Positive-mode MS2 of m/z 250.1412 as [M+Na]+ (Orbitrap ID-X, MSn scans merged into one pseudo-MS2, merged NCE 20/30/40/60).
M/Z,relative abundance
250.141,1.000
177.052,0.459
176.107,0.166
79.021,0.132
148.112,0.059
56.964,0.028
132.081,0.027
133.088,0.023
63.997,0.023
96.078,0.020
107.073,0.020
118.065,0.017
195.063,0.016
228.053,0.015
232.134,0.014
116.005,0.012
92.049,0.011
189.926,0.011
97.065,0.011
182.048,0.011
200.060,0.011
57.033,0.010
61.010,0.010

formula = C12H21NO3
smiles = CC(C)(C)NC(=O)CC1(C(=O)O)CCCC1
